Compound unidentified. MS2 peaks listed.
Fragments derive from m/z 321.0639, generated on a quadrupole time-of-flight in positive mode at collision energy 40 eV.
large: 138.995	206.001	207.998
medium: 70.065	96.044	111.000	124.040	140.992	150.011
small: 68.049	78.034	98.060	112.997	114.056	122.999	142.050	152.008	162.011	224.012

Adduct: [M+H]+
Neutral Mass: 320.0564
Precursor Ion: C15H14ClN2O4+
Fragments: 206.001 C10H5ClNO2+, 150.011 C8H5ClN+, 124.040 C6H6NO2+, 96.044 C5H6NO+, 70.065 C4H8N+
Diagnostic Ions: 70.065 = pyrrolinium (proline/pyrrolidine immonium)
Formula: C15H13ClN2O4
Rdbe: 10
Groups: carboxylic acid, amide, benzene ring, pyrrolidine, aryl chloride
Smiles: O=C(O)C1CCN(C(=O)c2cc(-c3cccc(Cl)c3)on2)C1
Name: 1-[5-(3-chlorophenyl)-1,2-oxazole-3-carbonyl]pyrrolidine-3-carboxylic acid
